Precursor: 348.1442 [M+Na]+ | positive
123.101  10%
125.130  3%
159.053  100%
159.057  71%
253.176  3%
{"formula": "C17H19N5O2", "fragments": "159.053 C7H8N2NaO+", "smiles": "CCc1nc(C2CCCN2C(=O)c2nc(C)n3ccccc23)no1", "instrument": "Bruker timsTOF Pro 2", "collision_energy": "40 eV", "ccs": "187.7"}
